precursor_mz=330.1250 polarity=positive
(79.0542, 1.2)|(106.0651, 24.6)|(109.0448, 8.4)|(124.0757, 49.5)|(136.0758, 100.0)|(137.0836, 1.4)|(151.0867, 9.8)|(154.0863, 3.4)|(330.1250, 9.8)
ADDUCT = [M+H]+
FORMULA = C17H16FN3O3
FRAGMENTS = 136.0758 C8H10NO+; 124.0757 C7H10NO+; 106.0651 C7H8N+
SMILES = o1nc(Cc2ccc(F)cc2)n(Cc2nc(C)ccc2OC)c1=O
INSTRUMENT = Orbitrap ID-X
COLLISION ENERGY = 30% (normalized)
